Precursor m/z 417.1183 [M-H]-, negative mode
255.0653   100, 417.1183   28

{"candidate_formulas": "C16H22F4O8 (+1.2 ppm), C21H22O9 (-1.9 ppm), C10H24ClF4N6O3P (-3.9 ppm); 111 CHNOPSFCl formulas within 5 ppm", "formula": "C21H22O9", "fragments": "255.0653 C15H11O4-", "rdbe": "11", "class": "Flavonoids / Flavonoid glycosides", "np_class": "Shikimates and Phenylpropanoids; Flavonoids; Flavanones", "smiles": "O=C1CC(c2ccc(OC3OC(CO)C(O)C(O)C3O)cc2)Oc2cc(O)ccc21", "name": "Liquiritin", "reported_from": "Glycyrrhiza uralensis, Glycyrrhiza glabra, Glycyrrhiza inflata, Glycyrrhiza aspera", "instrument": "Orbitrap ID-X", "collision_energy": "NCE 20"}
